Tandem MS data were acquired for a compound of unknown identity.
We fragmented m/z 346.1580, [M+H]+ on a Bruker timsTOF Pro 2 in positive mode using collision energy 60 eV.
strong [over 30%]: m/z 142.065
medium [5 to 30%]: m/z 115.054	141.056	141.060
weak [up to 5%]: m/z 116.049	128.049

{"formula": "C18H23N3O2S", "name": "8-[({3-methyl-octahydropyrrolo[1,2-a]pyrazin-2-yl}sulfonyl)methyl]quinoline", "smiles": "CC1CN2CCCC2CN1S(=O)(=O)Cc1cccc2cccnc12"}
